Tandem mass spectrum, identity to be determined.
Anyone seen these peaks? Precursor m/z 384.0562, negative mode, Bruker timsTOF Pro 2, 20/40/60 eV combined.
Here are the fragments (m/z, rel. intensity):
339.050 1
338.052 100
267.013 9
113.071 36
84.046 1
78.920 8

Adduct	[M+HCOO]-
Formula	C14H18BrN3O2
Groups	lactam; urea; benzene ring; aryl bromide
Smiles	CC(NC(=O)N1CCNC(=O)CC1)c1ccccc1Br
Name	N-[1-(2-bromophenyl)ethyl]-5-oxo-1,4-diazepane-1-carboxamide
